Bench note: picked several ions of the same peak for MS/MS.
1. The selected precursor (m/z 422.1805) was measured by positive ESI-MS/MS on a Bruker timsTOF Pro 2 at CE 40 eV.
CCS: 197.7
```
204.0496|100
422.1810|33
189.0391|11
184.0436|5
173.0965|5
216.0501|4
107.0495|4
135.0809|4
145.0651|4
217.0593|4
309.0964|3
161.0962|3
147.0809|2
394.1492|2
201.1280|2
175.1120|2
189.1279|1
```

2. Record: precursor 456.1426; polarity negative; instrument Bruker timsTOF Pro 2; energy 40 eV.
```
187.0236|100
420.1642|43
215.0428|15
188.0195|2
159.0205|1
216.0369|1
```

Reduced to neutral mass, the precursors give 421.1732 from 422.1805 as [M+H]+, 421.1732 from 456.1426 as [M+Cl]-.
Q: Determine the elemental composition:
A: C20H22F3N5O2
Q: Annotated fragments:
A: from the [M+H]+ precursor, 216.0501 C7H5F3N5+, 204.0496 C6H5F3N5+, 189.0391 C6H4F3N4+, 173.0965 C12H13O+, 107.0495 C7H7O+
Q: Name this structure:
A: N-{[4-(4-ethoxyphenyl)oxan-4-yl]methyl}-3-(trifluoromethyl)-[1,2,4]triazolo[4,3-b]pyridazin-6-amine
Q: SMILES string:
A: CCOc1ccc(C2(CNc3ccc4nnc(C(F)(F)F)n4n3)CCOCC2)cc1
